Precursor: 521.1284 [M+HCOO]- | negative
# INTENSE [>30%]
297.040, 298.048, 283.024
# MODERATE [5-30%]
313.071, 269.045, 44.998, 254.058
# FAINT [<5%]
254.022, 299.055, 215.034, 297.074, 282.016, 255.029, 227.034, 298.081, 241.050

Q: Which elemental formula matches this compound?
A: C23H24O11
Q: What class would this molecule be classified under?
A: Flavonoids
Q: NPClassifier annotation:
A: Shikimates and Phenylpropanoids; Flavonoids
Q: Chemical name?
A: linaroside
Q: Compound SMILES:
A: COc1ccc(-c2cc(=O)c3c(O)c(OC)c(OC4OC(CO)C(O)C(O)C4O)cc3o2)cc1
Q: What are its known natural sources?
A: Linaria sessilis, Linaria kokanica, Lantana camara and 1 more
Q: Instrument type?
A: Orbitrap ID-X
Q: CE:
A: NCE 60
